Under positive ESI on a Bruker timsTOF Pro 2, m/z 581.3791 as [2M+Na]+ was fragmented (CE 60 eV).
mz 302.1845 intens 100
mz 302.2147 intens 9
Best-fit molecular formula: C15H25N3O2
Calculated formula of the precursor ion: C30H50N6NaO4+
Product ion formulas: 302.1845 C15H25N3NaO2+
Total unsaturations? 5
